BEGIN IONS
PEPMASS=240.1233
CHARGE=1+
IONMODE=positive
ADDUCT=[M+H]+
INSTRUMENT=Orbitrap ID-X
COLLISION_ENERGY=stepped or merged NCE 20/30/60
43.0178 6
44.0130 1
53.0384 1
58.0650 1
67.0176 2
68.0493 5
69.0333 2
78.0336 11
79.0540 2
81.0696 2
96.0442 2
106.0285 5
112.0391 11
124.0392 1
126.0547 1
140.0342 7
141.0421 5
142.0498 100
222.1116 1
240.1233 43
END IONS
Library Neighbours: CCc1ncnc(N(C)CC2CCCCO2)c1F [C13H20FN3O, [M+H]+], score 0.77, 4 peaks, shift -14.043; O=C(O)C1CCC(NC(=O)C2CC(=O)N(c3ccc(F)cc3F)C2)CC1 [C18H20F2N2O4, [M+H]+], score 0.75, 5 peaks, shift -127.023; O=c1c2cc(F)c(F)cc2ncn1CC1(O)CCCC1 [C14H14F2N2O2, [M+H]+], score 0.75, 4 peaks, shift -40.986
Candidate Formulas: C12H17NO4 (+1.1 ppm), C10H19F2NOS (+2.0 ppm), C9H18FNO5 (-3.7 ppm), C13H13N5 (-4.5 ppm), C7H18ClN5O2 (+4.7 ppm)
Formula: C12H17NO4
Fragments: 142.0498 C6H8NO3+, 112.0391 C5H6NO2+, 78.0336 C5H4N+
Smiles: Cc1cc2c(c(=O)[nH]1)OC(C(O)CC(C)C)O2
Name: Dihydroisoflavipucine
Reported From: Aspergillus terreus
